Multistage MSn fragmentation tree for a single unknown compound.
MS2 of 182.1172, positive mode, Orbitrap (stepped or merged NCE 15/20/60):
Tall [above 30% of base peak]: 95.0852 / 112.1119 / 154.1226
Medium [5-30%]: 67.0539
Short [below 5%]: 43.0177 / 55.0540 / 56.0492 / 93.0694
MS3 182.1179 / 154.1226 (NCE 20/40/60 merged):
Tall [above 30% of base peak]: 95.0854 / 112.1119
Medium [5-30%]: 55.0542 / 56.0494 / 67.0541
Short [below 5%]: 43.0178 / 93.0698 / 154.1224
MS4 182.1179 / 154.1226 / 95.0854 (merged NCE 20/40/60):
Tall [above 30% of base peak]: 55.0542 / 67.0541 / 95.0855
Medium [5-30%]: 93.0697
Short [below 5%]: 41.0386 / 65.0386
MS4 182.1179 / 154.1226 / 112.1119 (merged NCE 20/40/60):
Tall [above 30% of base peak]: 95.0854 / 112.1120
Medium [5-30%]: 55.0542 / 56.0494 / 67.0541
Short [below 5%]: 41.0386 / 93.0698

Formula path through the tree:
C10H16NO2+, minus CO gives C9H16NO+, minus C2H5NO gives C7H11+
C10H16NO2+, minus CO gives C9H16NO+, minus C2H2O gives C7H14N+
Q: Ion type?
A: [M+H-H2O]+
Q: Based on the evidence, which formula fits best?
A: C10H17NO3
Q: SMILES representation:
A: CC1CCC(NC(C)=O)(C(=O)O)CC1
